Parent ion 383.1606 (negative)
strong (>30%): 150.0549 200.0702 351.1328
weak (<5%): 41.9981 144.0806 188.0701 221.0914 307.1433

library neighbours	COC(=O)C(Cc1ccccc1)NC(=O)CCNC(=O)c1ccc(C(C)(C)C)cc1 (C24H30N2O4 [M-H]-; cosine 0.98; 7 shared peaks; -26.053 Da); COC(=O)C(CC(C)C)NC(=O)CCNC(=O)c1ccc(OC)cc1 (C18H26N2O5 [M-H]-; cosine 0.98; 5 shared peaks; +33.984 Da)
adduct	[M-H]-
formula	C21H24N2O5
groups	ester; amide; methoxy; benzene ring
smiles	COC(=O)C(Cc1ccccc1)NC(=O)CCNC(=O)c1cccc(OC)c1
instrument	Orbitrap ID-X
collision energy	15% (normalized)
